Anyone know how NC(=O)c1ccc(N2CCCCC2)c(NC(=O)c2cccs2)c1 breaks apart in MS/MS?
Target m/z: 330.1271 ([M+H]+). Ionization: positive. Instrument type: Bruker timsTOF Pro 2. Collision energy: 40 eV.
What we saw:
tall (30-100%): 110.990
medium (5-30%): 203.118,214.098
short (0-5%): 175.123
Collision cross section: 179.6
